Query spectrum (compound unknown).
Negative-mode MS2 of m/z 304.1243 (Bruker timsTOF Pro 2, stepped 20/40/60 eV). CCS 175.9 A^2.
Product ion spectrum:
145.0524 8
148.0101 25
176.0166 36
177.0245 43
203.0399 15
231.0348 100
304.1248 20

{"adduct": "[M-H]-", "formula": "C14H19N5OS", "name": "N,N-diethyl-2-{[5-(pyridin-2-yl)-1H-1,2,4-triazol-3-yl]sulfanyl}propanamide", "smiles": "CCN(CC)C(=O)C(C)Sc1n[nH]c(-c2ccccn2)n1"}
